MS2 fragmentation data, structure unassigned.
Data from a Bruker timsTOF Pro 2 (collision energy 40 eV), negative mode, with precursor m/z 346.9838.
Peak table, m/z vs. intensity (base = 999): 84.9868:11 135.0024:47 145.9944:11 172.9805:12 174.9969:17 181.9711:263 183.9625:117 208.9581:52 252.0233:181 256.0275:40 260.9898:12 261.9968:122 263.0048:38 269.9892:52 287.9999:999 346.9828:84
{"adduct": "[M-H]-", "formula": "C14H9ClN4OS2", "smiles": "c1cnccc1C(=O)Nc1ccc(Sc2nncs2)c(Cl)c1", "name": "N-[3-chloro-4-(1,3,4-thiadiazol-2-ylsulfanyl)phenyl]pyridine-4-carboxamide"}
